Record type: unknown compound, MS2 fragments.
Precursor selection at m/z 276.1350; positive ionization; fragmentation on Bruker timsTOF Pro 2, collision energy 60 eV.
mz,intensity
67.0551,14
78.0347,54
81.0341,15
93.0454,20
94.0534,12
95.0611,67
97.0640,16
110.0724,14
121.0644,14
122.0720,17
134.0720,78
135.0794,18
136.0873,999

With [M+H]+ as the ion type, we get M = 276.1350 - 1.0073 = 275.1277.
Candidate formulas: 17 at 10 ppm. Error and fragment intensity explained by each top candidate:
C11H18FN3O4 -1.5 ppm, 100%
C14H17N3O3 +2.7 ppm, 100%
C12H22NO4P -3.3 ppm, 100%
C12H14FN7 -6.4 ppm, 100%
No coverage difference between C14H17N3O3 and C12H14FN7 was observed; formula = C14H17N3O3 (+2.7 ppm, RDBE 8).
Identify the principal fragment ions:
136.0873 C7H10N3+, loss of C7H8O3
134.0720 C7H8N3+, loss of C7H10O3
The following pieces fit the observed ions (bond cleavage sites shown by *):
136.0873 *Cc1nnc2n1CC(*)CC2
134.0720 *Cc1nnc2n1CC(*)CC2
Identification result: methyl 3-[2-(furan-2-yl)ethyl]-5H,6H,7H,8H-[1,2,4]triazolo[4,3-a]pyridine-6-carboxylate (C14H17N3O3) with SMILES COC(=O)C1CCc2nnc(CCc3ccco3)n2C1.
